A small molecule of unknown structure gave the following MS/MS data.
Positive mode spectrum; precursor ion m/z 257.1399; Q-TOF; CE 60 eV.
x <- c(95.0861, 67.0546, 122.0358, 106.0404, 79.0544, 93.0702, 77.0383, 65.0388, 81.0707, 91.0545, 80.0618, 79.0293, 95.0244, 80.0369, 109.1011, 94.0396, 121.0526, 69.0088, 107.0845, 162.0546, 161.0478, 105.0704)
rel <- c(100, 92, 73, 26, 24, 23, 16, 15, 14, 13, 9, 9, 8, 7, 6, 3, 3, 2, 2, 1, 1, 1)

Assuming [M+H]+, subtracting the adduct gives 257.1399 - 1.0073 = 256.1326 Da for the neutral.
Filtering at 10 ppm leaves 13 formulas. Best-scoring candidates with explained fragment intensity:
C14H16N4O +0.8 ppm, 100%
C11H17FN4O2 -3.6 ppm, 100%
C12H21N2O2P -5.6 ppm, 100%
C13H21ClN2O -6.3 ppm, 100%
Candidate C14H16N4O preferred (+0.8 ppm, RDBE 9); candidates such as C11H17FN4O2 achieve the same coverage only with more heteroatom kinds.
Major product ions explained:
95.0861 C7H11+, loss of C7H6N4O
93.0702 C7H9+, loss of C7H8N4O
81.0707 C6H9+, loss of C8H8N4O
80.0618 C6H8+, loss of C8H9N4O
79.0544 C6H7+, loss of C8H10N4O
67.0546 C5H7+, loss of C9H10N4O
65.0388 C5H5+, loss of C9H12N4O
So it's c1cnc(-c2noc(CC3CC4CCC3C4)n2)cn1, which fits C14H16N4O.
